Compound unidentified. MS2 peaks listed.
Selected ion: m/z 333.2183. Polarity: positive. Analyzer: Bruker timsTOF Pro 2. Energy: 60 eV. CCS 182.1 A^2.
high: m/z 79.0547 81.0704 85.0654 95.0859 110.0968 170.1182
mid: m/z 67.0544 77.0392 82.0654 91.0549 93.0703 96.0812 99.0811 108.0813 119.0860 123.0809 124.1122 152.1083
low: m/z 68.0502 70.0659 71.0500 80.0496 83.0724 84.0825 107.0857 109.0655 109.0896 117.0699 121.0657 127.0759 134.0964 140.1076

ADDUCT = [M+H]+
PRECURSOR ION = C19H29N2O3+
FORMULA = C19H28N2O3
RDBE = 7
GROUPS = carboxylic acid; amide; tertiary amine; benzene ring
SMILES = Cc1ccccc1CCNC(=O)CN1CCCC(CC(=O)O)CC1
NAME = 2-[1-({[2-(2-methylphenyl)ethyl]carbamoyl}methyl)azepan-4-yl]acetic acid
